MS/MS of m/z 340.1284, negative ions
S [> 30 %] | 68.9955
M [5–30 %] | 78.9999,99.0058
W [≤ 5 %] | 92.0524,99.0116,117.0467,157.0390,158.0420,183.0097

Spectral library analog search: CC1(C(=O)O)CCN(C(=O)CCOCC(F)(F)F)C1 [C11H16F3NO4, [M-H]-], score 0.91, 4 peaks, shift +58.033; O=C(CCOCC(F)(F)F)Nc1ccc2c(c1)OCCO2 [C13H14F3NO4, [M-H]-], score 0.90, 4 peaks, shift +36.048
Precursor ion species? [M-H]-
Formula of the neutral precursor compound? C16H18F3N3O2
Annotated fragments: 99.0058 C2H2F3O-; 78.9999 C2HF2O-; 68.9955 CF3-
Output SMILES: c1cccc(-n2nc(C)c(NC(=O)CCOCC(F)(F)F)c2C)c1
Name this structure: N-(3,5-dimethyl-1-phenyl-1H-pyrazol-4-yl)-3-(2,2,2-trifluoroethoxy)propanamide
Instrument: Bruker timsTOF Pro 2
CE: 60 eV
Collision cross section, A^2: 181.6
